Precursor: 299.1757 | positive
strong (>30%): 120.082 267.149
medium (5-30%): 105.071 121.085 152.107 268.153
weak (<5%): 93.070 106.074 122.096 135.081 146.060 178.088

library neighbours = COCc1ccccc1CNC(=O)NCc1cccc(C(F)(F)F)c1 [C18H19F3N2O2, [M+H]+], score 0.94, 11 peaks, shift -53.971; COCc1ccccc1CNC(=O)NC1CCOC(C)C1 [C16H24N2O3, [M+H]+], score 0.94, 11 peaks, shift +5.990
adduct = [M+H]+
neutral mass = 298.1681
formula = C18H22N2O2
rdbe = 9
smiles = COCc1ccccc1CNC(=O)NCc1cccc(C)c1
instrument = Bruker timsTOF Pro 2
collision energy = 20 eV
ccs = 168.1
